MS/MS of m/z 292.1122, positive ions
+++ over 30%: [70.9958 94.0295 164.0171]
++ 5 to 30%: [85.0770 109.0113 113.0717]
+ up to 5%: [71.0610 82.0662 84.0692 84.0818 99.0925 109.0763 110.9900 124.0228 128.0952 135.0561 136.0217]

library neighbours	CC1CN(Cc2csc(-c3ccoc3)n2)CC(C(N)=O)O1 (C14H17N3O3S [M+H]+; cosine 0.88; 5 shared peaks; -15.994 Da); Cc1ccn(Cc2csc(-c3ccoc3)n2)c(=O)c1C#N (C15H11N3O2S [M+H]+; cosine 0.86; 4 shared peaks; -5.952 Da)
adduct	[M+H]+
formula	C14H17N3O2S
fragments	164.0171 C8H6NOS+, 113.0717 C5H9N2O+, 94.0295 C5H4NO+, 85.0770 C4H9N2+
rdbe	8
smiles	c1(-c2ccoc2)nc(CN2CCNC(=O)C2CC)cs1
name	3-ethyl-4-{[2-(furan-3-yl)-1,3-thiazol-4-yl]methyl}piperazin-2-one
instrument	Bruker timsTOF Pro 2
collision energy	60 eV
ccs	167.5
